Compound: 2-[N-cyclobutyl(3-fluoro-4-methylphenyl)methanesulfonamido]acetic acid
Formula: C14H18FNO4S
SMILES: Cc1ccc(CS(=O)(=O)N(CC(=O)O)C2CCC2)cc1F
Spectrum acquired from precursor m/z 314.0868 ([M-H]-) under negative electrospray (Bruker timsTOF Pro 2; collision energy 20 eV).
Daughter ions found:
30-100%: 128.0714 [C6H10NO2-] 314.0876 [C14H17FNO4S-]
5-30%: 167.0514 187.0236 [C8H8FO2S-] 270.0976 [C13H17FNO2S-]
0-5%: 79.9574 [O3S-] 123.0612 [C8H8F-] 186.0155 [C8H7FO2S-] 232.1143 234.1300
Ion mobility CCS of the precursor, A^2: 169.6
